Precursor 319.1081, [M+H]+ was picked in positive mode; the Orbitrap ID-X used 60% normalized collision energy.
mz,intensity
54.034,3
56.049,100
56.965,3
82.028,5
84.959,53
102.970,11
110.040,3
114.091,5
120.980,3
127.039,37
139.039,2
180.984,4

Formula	C16H15FN2O4
Smiles	Cc1cc(OC2CN(C(=O)Nc3ccccc3F)C2)cc(=O)o1
